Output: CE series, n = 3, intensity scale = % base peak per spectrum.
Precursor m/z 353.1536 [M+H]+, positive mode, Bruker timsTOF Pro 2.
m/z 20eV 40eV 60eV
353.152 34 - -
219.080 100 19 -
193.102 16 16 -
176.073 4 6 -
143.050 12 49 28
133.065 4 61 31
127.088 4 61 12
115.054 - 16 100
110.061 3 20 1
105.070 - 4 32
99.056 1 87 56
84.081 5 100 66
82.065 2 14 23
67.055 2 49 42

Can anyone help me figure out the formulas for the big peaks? 143.050 C10H7O+; 133.065 C9H9O+; 127.088 C6H11N2O+; 115.054 C9H7+; 110.061 C6H8NO+; 105.070 C8H9+; 84.081 C5H10N+; 82.065 C5H8N+
Which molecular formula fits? C17H24N2O4S
Structure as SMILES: CCS(=O)(=O)NC1CCN(C(=O)C2(O)Cc3ccccc3C2)CC1
